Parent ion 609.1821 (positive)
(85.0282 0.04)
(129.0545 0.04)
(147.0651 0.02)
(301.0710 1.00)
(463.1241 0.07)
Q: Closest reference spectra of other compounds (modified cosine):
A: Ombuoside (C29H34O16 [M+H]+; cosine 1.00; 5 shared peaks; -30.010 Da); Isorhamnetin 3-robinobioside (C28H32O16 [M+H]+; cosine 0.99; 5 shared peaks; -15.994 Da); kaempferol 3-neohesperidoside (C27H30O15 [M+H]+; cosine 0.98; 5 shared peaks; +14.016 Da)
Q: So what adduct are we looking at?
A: [M+H]+
Q: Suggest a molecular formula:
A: C28H32O15
Q: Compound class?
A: Flavonoid glycosides
Q: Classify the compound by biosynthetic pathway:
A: Shikimates and Phenylpropanoids / Flavonoids
Q: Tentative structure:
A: COc1ccc(-c2oc3cc(OC4OC(C)C(O)C(O)C4O)cc(O)c3c(=O)c2OC2OC(CO)C(O)C(O)C2O)cc1
Q: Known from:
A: Asplenium bulbiferum
Q: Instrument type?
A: Orbitrap ID-X
Q: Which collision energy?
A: NCE 15%
